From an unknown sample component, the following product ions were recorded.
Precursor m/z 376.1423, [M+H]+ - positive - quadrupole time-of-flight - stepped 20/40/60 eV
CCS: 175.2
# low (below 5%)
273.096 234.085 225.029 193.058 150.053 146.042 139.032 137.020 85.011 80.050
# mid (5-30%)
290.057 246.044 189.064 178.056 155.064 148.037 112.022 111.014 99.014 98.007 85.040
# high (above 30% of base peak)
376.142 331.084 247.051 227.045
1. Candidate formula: C15H20F3N5OS
2. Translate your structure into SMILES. Cc1noc(C2(C(F)(F)F)CCN(Cc3ncc(CN(C)C)s3)C2)n1
